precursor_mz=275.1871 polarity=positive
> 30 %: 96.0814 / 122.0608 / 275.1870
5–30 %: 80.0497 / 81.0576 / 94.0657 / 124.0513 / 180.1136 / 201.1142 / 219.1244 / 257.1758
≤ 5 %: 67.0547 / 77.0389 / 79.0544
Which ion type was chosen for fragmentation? [M+H]+. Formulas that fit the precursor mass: C15H22N4O (+1.7 ppm), C15H30S2 (+3.4 ppm), C13H27N2O2P (-4.3 ppm), C14H27ClN2O (-5.0 ppm), C14H26O5 (+6.6 ppm); 8 CHNOPSFCl formulas within 10 ppm. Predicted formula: C15H22N4O. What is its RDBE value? 7. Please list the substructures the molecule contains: amide; pyrazole. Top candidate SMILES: CCC(C)n1nc(NC(=O)c2ccc(C)n2C)cc1C. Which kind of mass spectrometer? Bruker timsTOF Pro 2. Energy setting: 20/40/60 eV combined. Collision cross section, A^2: 169.0.
